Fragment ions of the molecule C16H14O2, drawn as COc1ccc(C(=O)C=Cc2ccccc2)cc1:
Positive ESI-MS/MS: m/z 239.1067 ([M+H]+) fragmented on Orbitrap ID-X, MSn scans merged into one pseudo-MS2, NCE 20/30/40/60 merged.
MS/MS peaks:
Mass	rel_int [%]	annotation
51.023	20.2
53.039	8.6
64.031	4.3	C5H4+
77.038	56.3	C6H5+
79.054	5.4	C6H7+
92.026	14.3	C6H4O+
95.049	53.6	C6H7O+
103.054	100.0	C8H7+
118.041	9.6	C8H6O+
125.059	4.2
131.049	95.3	C9H7O+
135.044	39.1	C8H7O2+
161.060	12.0	C10H9O2+
178.078	5.1	C14H10+
239.107	82.0	C16H15O2+
